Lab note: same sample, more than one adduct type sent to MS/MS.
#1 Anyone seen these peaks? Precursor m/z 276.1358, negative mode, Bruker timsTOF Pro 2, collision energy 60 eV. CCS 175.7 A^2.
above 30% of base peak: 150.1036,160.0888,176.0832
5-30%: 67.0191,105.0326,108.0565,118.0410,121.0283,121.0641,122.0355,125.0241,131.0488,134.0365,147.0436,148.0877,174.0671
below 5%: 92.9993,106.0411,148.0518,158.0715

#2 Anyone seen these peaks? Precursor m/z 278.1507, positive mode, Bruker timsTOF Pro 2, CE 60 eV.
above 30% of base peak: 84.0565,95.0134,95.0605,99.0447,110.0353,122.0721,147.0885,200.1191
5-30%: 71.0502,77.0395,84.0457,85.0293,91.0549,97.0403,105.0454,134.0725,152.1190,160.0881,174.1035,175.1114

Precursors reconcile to 277.1431 from 276.1358 as [M-H]-, 277.1434 from 278.1507 as [M+H]+.
Anyone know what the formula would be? C14H19N3O3
Main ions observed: from the [M-H]- precursor, 176.0832 C9H10N3O-; 160.0888 C9H10N3-; 150.1036 C8H12N3-; 134.0365 C6H4N3O-; 67.0191 C4H3O-
Which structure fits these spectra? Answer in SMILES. COC(=O)C1CC1C(=O)Nc1cc(C2CCCC2)[nH]n1
